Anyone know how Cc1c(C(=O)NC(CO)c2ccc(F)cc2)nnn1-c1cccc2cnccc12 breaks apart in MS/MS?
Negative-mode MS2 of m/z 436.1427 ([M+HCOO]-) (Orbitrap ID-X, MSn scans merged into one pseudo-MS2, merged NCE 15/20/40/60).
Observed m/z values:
peak_mz | Abundance | assignment
390.1369 | 100 | C21H17FN5O2-
181.0770 | 75 | 
44.9977 | 58 | 
180.0465 | 25 | C9H7FNO2-
209.0831 | 22 | C12H9N4-
223.0750 | 10 | 
143.0612 | 9 | 
180.0691 | 8 | 
